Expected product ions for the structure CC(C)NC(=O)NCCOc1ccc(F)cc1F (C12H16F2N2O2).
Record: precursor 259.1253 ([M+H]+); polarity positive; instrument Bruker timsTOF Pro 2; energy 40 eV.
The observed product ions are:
#m/z,I,label
174.075,6,
157.047,28,C8H7F2O+
137.039,7,
129.101,5,C6H13N2O+
129.051,16,C7H7F2+
129.015,16,C6H3F2O+
127.035,23,C7H5F2+
114.028,11,C6H4F2+
113.020,5,C6H3F2+
109.044,38,C7H6F+
101.020,5,C5H3F2+
87.055,100,C3H7N2O+
